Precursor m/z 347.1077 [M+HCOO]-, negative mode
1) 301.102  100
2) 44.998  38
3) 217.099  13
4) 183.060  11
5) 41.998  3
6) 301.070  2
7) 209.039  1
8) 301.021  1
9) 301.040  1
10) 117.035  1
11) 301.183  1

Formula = C16H18N2O2S
Diagnostic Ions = 41.998 = cyanate
Smiles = O=C(Cc1ccccc1)NCCCNC(=O)c1cccs1
Instrument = Orbitrap ID-X
Collision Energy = 20% (normalized)
